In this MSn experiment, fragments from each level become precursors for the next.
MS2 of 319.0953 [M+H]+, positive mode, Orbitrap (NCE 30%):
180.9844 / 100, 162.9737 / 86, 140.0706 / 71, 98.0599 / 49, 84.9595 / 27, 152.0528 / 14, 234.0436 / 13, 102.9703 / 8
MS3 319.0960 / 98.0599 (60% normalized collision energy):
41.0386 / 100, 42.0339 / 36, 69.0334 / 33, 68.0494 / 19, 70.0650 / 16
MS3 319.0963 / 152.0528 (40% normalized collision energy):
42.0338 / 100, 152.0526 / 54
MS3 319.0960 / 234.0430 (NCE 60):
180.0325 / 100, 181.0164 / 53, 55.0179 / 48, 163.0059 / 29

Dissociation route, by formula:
C15H16ClN4O2+, minus C10H8ClN3O gives C5H8NO+
C15H16ClN4O2+, minus C4H7NO gives C11H9ClN3O+
Question: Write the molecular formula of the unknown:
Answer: C15H15ClN4O2
Question: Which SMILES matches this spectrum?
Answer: n1cc(Cl)cc2ccc(NC(=O)CCN3CCCC3=O)nc12
